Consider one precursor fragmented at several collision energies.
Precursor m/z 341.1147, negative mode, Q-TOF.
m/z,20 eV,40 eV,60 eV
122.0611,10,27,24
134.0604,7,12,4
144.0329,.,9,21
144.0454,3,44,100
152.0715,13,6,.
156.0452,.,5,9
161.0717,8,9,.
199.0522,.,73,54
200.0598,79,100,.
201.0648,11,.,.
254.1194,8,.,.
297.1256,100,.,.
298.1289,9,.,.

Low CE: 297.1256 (C17H17N2O3-) most intense. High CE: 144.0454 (C9H6NO-) most intense.
Which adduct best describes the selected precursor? [M-H]-. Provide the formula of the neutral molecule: C18H18N2O5. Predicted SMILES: O=C(NC(C(=O)O)c1ccc2c(c1)CCO2)c1noc2c1CCCC2.
